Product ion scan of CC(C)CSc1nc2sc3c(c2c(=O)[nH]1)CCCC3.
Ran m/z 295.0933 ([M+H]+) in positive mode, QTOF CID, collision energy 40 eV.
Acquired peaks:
135.0263 3
136.0343 4
162.0380 3
163.0211 2
180.0485 10
194.9943 2
205.0436 14 C10H9N2OS+
221.0209 6 C10H9N2S2+
222.0049 100 C10H8NOS2+
224.0008 10
239.0315 82 C10H11N2OS2+
